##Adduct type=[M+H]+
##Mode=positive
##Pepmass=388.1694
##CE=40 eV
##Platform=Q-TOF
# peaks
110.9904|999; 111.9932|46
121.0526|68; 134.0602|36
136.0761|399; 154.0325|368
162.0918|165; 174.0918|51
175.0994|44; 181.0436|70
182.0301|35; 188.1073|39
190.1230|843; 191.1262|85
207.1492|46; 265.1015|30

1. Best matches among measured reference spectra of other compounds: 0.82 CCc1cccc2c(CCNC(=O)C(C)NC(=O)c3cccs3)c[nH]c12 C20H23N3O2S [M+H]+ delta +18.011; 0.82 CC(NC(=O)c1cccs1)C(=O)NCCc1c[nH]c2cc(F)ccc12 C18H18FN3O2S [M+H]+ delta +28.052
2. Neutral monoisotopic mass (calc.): 387.1617
3. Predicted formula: C20H25N3O3S
4. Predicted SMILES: COc1ccccc1N1CCC(NC(=O)C(C)NC(=O)c2cccs2)CC1
5. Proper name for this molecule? N-[1-(2-methoxyphenyl)piperidin-4-yl]-2-[(thiophen-2-yl)formamido]propanamide
